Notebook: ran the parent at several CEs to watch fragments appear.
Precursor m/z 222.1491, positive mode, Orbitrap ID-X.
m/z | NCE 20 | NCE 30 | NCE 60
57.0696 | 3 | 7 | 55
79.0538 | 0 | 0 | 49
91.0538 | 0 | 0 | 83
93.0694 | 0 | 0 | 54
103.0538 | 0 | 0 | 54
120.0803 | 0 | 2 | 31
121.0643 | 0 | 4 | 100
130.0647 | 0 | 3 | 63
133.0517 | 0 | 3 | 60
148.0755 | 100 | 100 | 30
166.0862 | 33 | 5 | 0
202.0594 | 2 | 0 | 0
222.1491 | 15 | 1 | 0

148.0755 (C9H10NO+) is most intense at low collision energy but is overtaken by 121.0643 (C8H9O+) at high collision energy.
ADDUCT	[M+H-H2O]+
FORMULA	C13H21NO3
CLASS	Benzyl alcohols
NAME	Salbutamol
SMILES	CC(C)(C)NCC(O)c1ccc(O)c(CO)c1
